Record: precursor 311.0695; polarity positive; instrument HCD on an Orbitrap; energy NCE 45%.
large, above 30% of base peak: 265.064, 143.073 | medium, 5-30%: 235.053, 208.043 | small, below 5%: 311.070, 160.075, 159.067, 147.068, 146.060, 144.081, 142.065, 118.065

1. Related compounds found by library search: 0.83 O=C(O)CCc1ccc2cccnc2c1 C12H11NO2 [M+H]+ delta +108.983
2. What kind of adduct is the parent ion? [M+H]+
3. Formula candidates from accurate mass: C13H14N2O5S (-0.4 ppm), C7H12F5N4O2P (+1.4 ppm), C10H18ClF3O3S (+1.6 ppm), C9H18F3O4PS (+2.2 ppm), C13H12ClFN4O2 (-3.4 ppm); 38 CHNOPSFCl formulas within 5 ppm
4. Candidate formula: C13H14N2O5S
5. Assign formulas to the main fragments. 265.064 C12H13N2O3S+; 235.053 C11H11N2O2S+; 208.043 C10H10NO2S+; 144.081 C10H10N+; 143.073 C10H9N+
6. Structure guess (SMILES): Cc1ccc(S(=O)(=O)NCC(O)C(=O)O)c2cccnc12
